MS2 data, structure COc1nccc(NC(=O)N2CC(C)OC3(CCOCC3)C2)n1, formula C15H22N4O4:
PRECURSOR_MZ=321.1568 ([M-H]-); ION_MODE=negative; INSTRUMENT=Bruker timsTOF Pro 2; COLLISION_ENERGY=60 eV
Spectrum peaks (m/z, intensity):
strong (>30%): 124.0516 109.0284
medium (5-30%): 92.0257 65.0151
weak (<5%): 150.0312 135.0071 94.0405 69.0358
CCS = 179.6
